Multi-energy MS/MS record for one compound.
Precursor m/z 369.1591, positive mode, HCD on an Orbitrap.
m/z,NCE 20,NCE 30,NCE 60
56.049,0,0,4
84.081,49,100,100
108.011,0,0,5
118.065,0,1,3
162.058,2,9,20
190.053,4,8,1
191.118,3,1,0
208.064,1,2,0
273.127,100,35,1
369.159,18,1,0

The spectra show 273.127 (C12H21N2O3S+) as the strongest signal at low energy, with 84.081 (C5H10N+) taking its place at high energy.
What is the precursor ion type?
[M+H]+
What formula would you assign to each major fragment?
273.127 C12H21N2O3S+; 162.058 C6H12NO2S+; 84.081 C5H10N+
Suggest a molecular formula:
C16H24N4O4S
Which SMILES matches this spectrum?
CS(=O)(=O)N1CCC(C(=O)N2CCCC(Oc3cnccn3)C2)CC1
